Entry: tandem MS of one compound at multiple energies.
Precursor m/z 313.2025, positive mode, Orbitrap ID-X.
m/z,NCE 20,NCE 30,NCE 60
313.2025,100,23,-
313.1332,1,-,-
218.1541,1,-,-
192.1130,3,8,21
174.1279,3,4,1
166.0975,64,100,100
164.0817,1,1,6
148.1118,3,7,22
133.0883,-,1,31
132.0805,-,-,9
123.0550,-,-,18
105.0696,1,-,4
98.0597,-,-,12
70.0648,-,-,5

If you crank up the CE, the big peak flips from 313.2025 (C18H25N4O+) to 166.0975 (C8H12N3O+).
1. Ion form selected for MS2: [M+H]+
2. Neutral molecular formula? C18H24N4O
3. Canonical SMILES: Cc1ccc(C)c(N2CCN(c3nc(=O)c(C)c(C)[nH]3)CC2)c1
